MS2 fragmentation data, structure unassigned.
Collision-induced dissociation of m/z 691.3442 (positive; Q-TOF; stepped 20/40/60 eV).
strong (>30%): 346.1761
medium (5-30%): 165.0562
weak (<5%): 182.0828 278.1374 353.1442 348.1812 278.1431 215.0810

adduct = [2M+H]+
neutral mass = 345.1689
precursor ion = C36H47N6O8+
fragments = 346.1761 C18H24N3O4+; 278.1374 C15H20NO4+; 182.0828 C9H12NO3+; 165.0562 C9H9O3+
formula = C18H23N3O4
rdbe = 9
groups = amide, alcohol, methoxy, benzene ring, imidazole
smiles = COc1cc(CO)ccc1C(=O)NC1CC(Cn2ccnc2)CC1O
name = rac-N-[(1R,2R)-2-hydroxy-4-[(1H-imidazol-1-yl)methyl]cyclopentyl]-4-(hydroxymethyl)-2-methoxybenzamide
